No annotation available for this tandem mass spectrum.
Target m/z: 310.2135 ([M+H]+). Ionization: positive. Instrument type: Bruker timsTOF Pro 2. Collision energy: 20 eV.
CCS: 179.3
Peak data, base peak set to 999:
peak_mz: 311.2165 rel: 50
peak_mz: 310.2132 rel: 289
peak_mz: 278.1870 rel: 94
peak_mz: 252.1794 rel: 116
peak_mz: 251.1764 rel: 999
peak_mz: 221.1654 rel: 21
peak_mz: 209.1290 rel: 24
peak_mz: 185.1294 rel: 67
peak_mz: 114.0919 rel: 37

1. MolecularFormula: C16H27N3O3
2. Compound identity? 1-[(5-tert-butyl-1,2-oxazol-3-yl)methyl]-2-(methoxymethyl)-N-methylpyrrolidine-2-carboxamide
3. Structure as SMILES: CNC(=O)C1(COC)CCCN1Cc1cc(C(C)(C)C)on1
